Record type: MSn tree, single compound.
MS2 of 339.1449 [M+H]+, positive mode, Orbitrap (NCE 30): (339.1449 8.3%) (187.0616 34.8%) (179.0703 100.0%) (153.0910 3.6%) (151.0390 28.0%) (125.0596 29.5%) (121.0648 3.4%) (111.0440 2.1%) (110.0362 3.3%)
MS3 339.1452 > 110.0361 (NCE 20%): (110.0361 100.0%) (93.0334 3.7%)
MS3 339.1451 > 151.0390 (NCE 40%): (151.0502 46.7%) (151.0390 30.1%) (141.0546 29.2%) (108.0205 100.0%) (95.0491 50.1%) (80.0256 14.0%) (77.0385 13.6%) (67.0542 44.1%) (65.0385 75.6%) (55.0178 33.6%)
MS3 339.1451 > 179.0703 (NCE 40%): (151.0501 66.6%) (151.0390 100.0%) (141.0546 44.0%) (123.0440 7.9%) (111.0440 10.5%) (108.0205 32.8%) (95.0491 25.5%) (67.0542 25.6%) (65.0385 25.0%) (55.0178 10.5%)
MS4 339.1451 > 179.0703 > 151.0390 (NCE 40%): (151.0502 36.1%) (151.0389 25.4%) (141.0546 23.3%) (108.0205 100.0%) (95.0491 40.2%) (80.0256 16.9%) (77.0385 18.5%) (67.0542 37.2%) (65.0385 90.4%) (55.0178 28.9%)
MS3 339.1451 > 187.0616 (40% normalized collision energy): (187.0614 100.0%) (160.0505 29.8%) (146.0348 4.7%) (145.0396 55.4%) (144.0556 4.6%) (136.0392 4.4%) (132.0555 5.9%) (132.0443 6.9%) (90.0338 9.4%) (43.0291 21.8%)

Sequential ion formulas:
C18H19N4O3+ -(C10H12N4)-> C8H7O3+
C18H19N4O3+ -(C8H8N4)-> C10H11O3+ -(C2H4)-> C8H7O3+
C18H19N4O3+ -(C9H12O2)-> C9H7N4O+
Formula	C18H18N4O3
Smiles	CCOc1ccc(C(=O)Nc2cccc(-c3ncn[nH]3)c2)cc1OC
